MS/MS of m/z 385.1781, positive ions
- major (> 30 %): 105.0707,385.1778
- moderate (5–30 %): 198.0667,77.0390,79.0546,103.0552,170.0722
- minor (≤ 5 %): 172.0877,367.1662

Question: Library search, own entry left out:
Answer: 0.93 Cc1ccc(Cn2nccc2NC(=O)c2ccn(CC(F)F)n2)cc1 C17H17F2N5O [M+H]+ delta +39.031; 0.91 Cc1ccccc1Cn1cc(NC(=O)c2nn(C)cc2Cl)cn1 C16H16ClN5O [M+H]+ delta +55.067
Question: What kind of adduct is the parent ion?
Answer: [M+H]+
Question: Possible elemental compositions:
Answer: C22H20N6O (+2.5 ppm), C14H27F2N4O4P (-7.7 ppm), C14H27ClF2N6S (+8.8 ppm), C16H25FN6O2S (-9.2 ppm); 90 CHNOPSFCl formulas within 10 ppm
Question: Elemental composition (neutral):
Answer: C22H20N6O
Question: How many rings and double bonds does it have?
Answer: 16
Question: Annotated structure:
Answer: Cc1ccccc1Cn1ccc(NC(=O)c2ccc(Nc3ncccn3)cc2)n1
Question: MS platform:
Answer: Bruker timsTOF Pro 2
Question: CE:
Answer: stepped 20/40/60 eV
Question: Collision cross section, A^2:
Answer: 202.3
